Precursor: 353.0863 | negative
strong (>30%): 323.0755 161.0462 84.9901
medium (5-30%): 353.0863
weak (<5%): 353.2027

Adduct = [M-H]-
Formula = C15H13F3N4O3
Precursor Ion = C15H12F3N4O3-
Fragments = 323.0755 C14H10F3N4O2-; 161.0462 C7H5N4O-; 84.9901 CF3O-
Neutral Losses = CH2O (formaldehyde) to 323.0755
Rdbe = 10
Smiles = FC(F)(F)Oc1ccccc1C(CO)Nc1ncnc2onc(C)c12
Instrument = Orbitrap ID-X
Collision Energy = 20% (normalized)
